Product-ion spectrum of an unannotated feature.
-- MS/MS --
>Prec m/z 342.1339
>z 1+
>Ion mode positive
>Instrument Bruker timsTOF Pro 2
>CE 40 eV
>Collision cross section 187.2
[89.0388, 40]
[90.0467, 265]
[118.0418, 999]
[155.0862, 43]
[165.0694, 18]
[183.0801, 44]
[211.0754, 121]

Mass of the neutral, [M+H]+ basis: 342.1339 - 1.0073 = 341.1266 Da
Exam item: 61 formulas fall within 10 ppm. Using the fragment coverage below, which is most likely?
C15H15F4N5 +0.8 ppm, 100%
C19H19NO5 +0.9 ppm, 100%
C12H19N7O3S -1.1 ppm, 100%
C20H15N5O -3.0 ppm, 100%
C12H17ClFN9 -3.9 ppm, 100%
Both C19H19NO5 and C15H15F4N5 annotate the same product ions, yet the formula is C19H19NO5 (+0.9 ppm, RDBE 11).
Formulas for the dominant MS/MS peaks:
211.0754 C14H11O2+, loss of C5H9NO3
183.0801 C13H11O+, loss of C6H9NO4
155.0862 C12H11+, loss of C7H9NO5
118.0418 C8H6O+, loss of C11H14NO4
90.0467 C7H6+, loss of C12H14NO5
Putative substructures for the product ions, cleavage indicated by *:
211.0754 *C(=O)c1ccc(COc2ccccc2)cc1
183.0801 *c1ccc(COc2ccccc2)cc1
118.0418 *Cc1ccc(C(*)=O)cc1
90.0467 *Cc1ccc(*)cc1
Best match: C1OCCN(C(=O)c2ccc(COc3ccccc3)cc2)C1C(=O)O [C19H19NO5]
